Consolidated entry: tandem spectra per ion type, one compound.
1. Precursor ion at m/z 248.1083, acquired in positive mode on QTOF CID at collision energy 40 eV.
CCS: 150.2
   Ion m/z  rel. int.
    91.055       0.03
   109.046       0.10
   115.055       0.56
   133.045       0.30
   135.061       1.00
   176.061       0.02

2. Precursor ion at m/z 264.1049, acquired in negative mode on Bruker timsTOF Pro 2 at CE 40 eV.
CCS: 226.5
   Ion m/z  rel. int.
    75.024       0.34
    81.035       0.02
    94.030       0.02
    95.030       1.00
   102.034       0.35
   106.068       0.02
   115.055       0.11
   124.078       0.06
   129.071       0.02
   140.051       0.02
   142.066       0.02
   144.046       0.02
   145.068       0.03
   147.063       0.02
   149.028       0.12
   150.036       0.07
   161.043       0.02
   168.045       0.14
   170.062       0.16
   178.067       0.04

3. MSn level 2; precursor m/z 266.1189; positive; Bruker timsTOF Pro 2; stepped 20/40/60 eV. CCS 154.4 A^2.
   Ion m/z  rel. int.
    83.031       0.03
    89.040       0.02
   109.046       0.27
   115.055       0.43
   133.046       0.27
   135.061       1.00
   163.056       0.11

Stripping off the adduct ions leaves 265.1116 from 248.1083 as [M+H-H2O]+; 265.1122 from 264.1049 as [M-H]-; 265.1116 from 266.1189 as [M+H]+.
Which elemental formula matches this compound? C14H16FNO3. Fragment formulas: from the [M+H]+ precursor, 163.056 C10H8FO+, 135.061 C9H8F+, 133.046 C9H6F+, 109.046 C7H6F+. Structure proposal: c1(F)ccccc1C1(C(=O)N(CC)CC(=O)O)CC1.
